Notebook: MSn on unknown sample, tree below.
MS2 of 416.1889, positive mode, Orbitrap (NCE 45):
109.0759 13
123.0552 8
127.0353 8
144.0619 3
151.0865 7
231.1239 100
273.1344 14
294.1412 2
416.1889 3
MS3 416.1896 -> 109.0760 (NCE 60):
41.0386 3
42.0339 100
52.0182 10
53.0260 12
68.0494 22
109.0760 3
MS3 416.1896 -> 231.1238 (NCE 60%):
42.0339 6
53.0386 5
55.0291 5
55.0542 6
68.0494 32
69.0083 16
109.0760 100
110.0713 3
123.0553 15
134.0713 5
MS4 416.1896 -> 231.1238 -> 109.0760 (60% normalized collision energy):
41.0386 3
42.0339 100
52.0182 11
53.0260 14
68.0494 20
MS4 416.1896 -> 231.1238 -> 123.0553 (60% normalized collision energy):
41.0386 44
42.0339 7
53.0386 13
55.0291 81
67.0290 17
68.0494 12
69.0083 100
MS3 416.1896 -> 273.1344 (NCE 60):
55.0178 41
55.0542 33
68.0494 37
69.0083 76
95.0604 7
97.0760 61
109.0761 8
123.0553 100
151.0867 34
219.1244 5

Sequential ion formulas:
C21H24F2N5O2+ -(C15H15F2N3O2)-> C6H9N2+
C21H24F2N5O2+ -(C9H9F2NO)-> C12H15N4O+ -(C6H6N2O)-> C6H9N2+
C21H24F2N5O2+ -(C9H9F2NO)-> C12H15N4O+ -(C6H8N2)-> C6H7N2O+
C21H24F2N5O2+ -(C7H7F2N)-> C14H17N4O2+
Precursor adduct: [M+H]+. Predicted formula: C21H23F2N5O2. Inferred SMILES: C(CC(=O)NCc1c(F)cccc1F)c1c(C)nn(-c2nc(=O)c(C)c(C)[nH]2)c1C.
